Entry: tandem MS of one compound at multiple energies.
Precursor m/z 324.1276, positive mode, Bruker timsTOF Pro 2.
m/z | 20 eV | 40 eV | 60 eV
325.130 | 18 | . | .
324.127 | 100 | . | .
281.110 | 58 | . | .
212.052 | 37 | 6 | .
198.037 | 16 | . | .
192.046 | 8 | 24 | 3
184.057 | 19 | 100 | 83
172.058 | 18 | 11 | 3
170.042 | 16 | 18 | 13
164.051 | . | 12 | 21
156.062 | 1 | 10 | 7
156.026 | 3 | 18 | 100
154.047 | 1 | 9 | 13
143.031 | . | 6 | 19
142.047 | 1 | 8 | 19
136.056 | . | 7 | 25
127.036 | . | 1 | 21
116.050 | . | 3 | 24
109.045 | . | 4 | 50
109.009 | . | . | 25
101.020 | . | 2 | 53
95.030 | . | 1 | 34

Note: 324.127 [C14H16F2N5O2+] is the top peak at low CE, replaced by 156.026 [C7H4F2NO+] once the energy is high.
Question: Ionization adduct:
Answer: [M+H]+
Question: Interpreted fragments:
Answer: 212.052 C10H8F2NO2+, 198.037 C9H6F2NO2+, 192.046 C10H7FNO2+, 184.057 C9H8F2NO+, 172.058 C8H8F2NO+, 170.042 C8H6F2NO+, 164.051 C9H7FNO+, 156.062 C8H8F2N+
Question: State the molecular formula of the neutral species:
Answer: C14H15F2N5O2
Question: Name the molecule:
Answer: 1-(5,8-difluoro-3,4-dihydro-2H-1,4-benzoxazin-4-yl)-2-[5-(propan-2-yl)-1H-1,2,3,4-tetrazol-1-yl]ethan-1-one
Question: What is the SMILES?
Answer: CC(C)c1nnnn1CC(=O)N1CCOc2c(F)ccc(F)c21
